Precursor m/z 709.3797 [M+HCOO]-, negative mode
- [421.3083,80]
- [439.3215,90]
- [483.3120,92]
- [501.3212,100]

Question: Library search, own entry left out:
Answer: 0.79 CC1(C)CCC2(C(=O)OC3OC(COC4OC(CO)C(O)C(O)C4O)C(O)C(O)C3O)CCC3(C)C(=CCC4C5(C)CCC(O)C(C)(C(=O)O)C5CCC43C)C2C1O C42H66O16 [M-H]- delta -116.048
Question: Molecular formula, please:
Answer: C36H56O11
Question: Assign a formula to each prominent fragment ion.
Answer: 501.3212 C30H45O6-; 483.3120 C30H43O5-; 439.3215 C29H43O3-
Question: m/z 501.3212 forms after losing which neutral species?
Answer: C7H12O7
Question: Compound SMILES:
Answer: CC1(O)C(C)CCC2(C(=O)OC3OC(CO)C(O)C(O)C3O)CCC3(C)C(=CCC4C5(C)CCC(O)C(C)(C(=O)O)C5CCC43C)C21
Question: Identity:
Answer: Ilexsaponin A1
Question: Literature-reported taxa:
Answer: Ilex pubescens, Ilex rotunda, Ilex pernyi and 6 more
Question: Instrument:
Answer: Orbitrap ID-X
Question: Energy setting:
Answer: NCE 60%
